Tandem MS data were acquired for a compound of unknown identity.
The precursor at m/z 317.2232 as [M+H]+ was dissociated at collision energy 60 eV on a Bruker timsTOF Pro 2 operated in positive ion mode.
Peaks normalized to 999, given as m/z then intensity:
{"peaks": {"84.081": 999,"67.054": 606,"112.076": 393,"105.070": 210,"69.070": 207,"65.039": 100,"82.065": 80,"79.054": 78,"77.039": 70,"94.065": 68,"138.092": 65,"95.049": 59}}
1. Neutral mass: 316.2151
2. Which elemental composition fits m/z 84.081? C5H10N+
3. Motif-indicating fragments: 84.081 = tetrahydropyridinium (piperidine type); 77.039 = phenyl
4. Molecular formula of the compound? C19H28N2O2
5. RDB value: 7
6. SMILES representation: O(c1c(C)cccc1C)C1CCN(C(=O)C2CCC(N)C2)CC1
